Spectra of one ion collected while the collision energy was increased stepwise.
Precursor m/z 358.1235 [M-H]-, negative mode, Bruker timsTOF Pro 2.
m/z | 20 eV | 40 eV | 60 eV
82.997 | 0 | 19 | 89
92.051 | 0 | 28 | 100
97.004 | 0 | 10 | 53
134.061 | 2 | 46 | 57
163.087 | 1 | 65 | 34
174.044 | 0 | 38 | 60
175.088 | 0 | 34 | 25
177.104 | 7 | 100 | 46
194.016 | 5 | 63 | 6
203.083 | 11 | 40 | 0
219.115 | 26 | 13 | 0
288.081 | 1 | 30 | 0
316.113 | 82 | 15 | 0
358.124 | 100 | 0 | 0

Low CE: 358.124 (C18H20N3O3S-) most intense. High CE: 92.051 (C6H6N-) most intense.
Fragments	316.113 C16H18N3O2S-; 288.081 C14H14N3O2S-; 219.115 C12H15N2O2-; 203.083 C11H11N2O2-; 194.016 C8H6N2O2S-; 177.104 C10H13N2O-; 175.088 C10H11N2O-; 174.044 C9H6N2O2-
Formula	C18H21N3O3S
Smiles	CCN(CC(=O)NCc1cccs1)C(=O)c1cccc(NC(C)=O)c1
